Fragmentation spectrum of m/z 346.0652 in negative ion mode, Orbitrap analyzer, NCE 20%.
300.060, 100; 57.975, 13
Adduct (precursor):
[M+HCOO]-
Anyone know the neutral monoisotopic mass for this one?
301.0667
Which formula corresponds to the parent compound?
C10H15N5O2S2
From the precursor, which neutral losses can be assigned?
CH2O2 (formic acid from the adduct) to 300.060
Name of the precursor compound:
1-{[(5-amino-1,3,4-thiadiazol-2-yl)sulfanyl]acetyl}piperidine-4-carboxamide
Any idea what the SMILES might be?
NC(=O)C1CCN(C(=O)CSc2nnc(N)s2)CC1
